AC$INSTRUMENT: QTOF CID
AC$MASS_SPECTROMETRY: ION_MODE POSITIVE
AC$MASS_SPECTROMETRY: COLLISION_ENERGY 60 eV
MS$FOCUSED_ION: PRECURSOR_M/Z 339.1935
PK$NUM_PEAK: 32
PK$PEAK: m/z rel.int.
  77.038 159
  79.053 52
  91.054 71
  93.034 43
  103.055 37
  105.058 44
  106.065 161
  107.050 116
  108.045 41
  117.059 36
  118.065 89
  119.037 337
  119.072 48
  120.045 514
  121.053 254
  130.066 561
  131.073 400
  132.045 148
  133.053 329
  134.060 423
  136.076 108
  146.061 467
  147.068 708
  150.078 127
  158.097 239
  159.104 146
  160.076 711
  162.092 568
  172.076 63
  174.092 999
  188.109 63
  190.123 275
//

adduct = [M+H]+
formula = C18H22N6O
fragments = 174.092 C11H12NO+, 160.076 C10H10NO+, 147.068 C7H7N4+
smiles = COc1ccccc1N1CCCC(Nc2ccc3nnc(C)n3n2)C1
